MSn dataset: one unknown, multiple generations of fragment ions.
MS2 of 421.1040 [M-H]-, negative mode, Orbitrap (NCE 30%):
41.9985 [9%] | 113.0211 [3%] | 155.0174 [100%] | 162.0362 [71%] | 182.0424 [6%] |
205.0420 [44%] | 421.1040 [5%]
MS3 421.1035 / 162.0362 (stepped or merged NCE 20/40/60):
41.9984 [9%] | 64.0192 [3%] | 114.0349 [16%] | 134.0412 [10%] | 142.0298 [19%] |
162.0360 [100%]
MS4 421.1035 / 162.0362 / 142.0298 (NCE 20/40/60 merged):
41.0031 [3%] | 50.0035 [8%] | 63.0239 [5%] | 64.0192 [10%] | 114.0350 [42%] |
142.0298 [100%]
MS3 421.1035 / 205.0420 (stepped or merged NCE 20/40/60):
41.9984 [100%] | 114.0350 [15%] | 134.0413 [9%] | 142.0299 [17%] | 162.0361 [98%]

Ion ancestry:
C20H19F2N2O4S-, minus C11H14FNO3S gives C9H5FNO-, minus FH gives C9H4NO-
C20H19F2N2O4S-, minus C10H13FO2S gives C10H6FN2O2-
- What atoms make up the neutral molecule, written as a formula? C20H20F2N2O4S
- Structure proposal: Cc1ccc(S(=O)(=O)CCCN2C(=O)NC(C)(c3ccc(F)cc3F)C2=O)cc1
